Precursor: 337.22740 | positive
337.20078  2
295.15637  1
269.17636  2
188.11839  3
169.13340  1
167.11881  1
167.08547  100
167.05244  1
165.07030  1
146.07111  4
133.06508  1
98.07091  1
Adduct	[M+H]+
Formula	C22H28N2O
Groups	amide, tertiary amine, benzene ring, pyrrolidine
Smiles	CC(C)(C)NC(=O)C1CCN(C(c2ccccc2)c2ccccc2)C1
Instrument	Orbitrap ID-X
Collision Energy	NCE 30
